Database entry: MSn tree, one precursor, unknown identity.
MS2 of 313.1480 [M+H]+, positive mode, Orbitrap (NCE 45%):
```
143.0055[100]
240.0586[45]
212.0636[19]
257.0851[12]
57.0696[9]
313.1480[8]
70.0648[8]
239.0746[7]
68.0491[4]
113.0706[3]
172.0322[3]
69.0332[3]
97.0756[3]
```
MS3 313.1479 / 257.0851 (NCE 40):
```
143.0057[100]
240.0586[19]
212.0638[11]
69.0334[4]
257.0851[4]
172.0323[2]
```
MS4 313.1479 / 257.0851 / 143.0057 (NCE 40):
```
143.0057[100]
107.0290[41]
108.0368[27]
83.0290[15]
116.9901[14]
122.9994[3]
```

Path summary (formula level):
C16H23ClFN2O+, minus C4H8 gives C12H15ClFN2O+, minus C5H10N2O gives C7H5ClF+
Formula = C16H22ClFN2O
Smiles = c1ccc(Cl)c(CN2CCC(C(=O)NC(C)(C)C)C2)c1F
